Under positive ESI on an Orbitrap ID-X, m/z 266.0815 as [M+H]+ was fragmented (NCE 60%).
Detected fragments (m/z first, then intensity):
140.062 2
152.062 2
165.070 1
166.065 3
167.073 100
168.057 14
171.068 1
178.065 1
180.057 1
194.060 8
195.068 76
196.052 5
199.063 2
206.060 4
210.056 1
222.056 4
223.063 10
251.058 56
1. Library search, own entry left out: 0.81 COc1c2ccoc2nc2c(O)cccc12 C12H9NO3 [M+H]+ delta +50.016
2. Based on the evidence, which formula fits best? C16H11NO3
3. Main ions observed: 251.058 C15H9NO3+, 223.063 C14H9NO2+, 195.068 C13H9NO+
4. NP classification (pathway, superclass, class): Alkaloids > Tyrosine alkaloids > Aporphine alkaloids
5. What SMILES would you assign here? c1cccc2c1cc1c3c(cc(OC)c(O)c32)C(=O)N1
6. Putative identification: Piperolactam A
7. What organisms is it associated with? Piper longum, Houttuynia cordata, Piper sanctum and 18 more
